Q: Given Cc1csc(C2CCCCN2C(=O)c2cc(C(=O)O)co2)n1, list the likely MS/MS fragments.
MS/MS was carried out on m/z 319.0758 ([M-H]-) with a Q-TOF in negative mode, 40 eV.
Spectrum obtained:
intense [over 30%]: 98.007, 148.077, 176.072, 241.099. moderate [5 to 30%]: 160.041, 185.072, 186.079, 188.072, 203.082, 213.067, 213.103, 231.060.
